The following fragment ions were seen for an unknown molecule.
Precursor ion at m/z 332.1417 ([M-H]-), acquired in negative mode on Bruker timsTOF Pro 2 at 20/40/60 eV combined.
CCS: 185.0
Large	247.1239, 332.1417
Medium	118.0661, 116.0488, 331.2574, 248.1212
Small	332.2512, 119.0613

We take [M-H]-, so the intact neutral weighs 332.1417 + 1.0073 = 333.1490 Da.
Accurate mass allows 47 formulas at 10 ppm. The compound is C20H19N3O2 (+3.8 ppm, 13 rings plus double bonds).
Product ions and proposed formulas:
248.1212 C16H14N3-, loss of C4H4O2
118.0661 C8H8N-, loss of C12H10N2O2
116.0488 C8H6N-, loss of C12H12N2O2
Explained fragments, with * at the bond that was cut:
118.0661 *N1CCc2ccccc21
116.0488 *N1CCc2ccccc21
Confirmed: Cc1cc(C(=O)Nc2ccccc2CN2CCc3ccccc32)on1 (C20H19N3O2).
Be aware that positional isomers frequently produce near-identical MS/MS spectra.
